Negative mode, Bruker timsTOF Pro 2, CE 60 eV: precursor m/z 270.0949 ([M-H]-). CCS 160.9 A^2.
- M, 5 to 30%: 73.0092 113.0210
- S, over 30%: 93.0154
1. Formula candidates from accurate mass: C13H15F2NO3 (+0.7 ppm), C10H20Cl2FN3 (+1.3 ppm), C9H14FN7S (+2.3 ppm), C8H13N7O4 (-2.7 ppm); 23 CHNOPSFCl formulas within 10 ppm
2. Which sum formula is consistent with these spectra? C13H15F2NO3
3. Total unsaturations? 6
4. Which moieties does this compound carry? carboxylic acid; amide; benzene ring; aryl fluoride
5. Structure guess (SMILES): CC(C)CN(CC(=O)O)C(=O)c1cc(F)ccc1F
